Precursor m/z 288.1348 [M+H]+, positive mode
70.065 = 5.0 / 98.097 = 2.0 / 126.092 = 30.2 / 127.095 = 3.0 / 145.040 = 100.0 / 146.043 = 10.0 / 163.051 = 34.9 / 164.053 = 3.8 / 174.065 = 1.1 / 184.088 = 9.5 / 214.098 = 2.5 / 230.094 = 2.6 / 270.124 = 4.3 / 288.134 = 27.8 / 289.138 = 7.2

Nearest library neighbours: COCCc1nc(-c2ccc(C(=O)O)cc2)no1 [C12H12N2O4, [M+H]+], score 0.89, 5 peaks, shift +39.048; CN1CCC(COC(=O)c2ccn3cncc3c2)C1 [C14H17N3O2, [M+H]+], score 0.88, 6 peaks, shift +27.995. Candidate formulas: C15H17N3O3 (+1.9 ppm), C10H17F4N3O2 (+6.4 ppm), C11H23ClFNO4 (-8.5 ppm), C10H23F2N3S2 (-9.1 ppm); 28 CHNOPSFCl formulas within 10 ppm. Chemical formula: C15H17N3O3. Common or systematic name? 3-(N-cyclopropyl-1-{imidazo[1,2-a]pyridin-2-yl}formamido)-2-methylpropanoic acid. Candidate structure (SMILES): CC(CN(C(=O)c1cn2ccccc2n1)C1CC1)C(=O)O. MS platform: Bruker timsTOF Pro 2. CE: 20 eV. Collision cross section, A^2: 164.6.
